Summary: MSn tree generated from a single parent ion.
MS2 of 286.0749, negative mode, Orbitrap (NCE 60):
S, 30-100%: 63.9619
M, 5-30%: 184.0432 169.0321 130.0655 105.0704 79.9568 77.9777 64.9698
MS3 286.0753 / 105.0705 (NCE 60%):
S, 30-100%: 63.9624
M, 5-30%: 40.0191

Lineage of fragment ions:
C12H16NO5S-, minus C4H7NO5S gives C8H9-
Question: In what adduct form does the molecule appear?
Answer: [M-H]-
Question: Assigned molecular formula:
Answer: C12H17NO5S
Question: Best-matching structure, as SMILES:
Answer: COCC(NS(=O)(=O)c1ccc(C)cc1C)C(=O)O
